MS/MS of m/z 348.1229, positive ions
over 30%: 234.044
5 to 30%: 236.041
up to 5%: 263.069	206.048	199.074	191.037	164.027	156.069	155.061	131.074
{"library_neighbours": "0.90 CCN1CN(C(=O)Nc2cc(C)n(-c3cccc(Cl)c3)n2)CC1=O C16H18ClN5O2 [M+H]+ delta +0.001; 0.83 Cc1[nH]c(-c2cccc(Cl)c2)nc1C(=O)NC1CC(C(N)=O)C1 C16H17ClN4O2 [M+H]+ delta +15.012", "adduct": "[M+H]+", "neutral_mass": "347.1149", "candidate_formulas": "C16H18ClN5O2 (+2.1 ppm), C12H23ClFNO7 (+2.6 ppm), C11H23FNO8P (+3.1 ppm), C13H18FN3O7 (+7.9 ppm); 77 CHNOPSFCl formulas within 10 ppm", "formula": "C16H18ClN5O2", "fragments": "263.069 C12H12ClN4O+, 234.044 C11H9ClN3O+", "smiles": "C1(=O)CN(C(=O)Nc2nn(-c3ccccc3Cl)cc2C)CN1CC", "instrument": "Bruker timsTOF Pro 2", "collision_energy": "40 eV", "ccs": "187.5"}
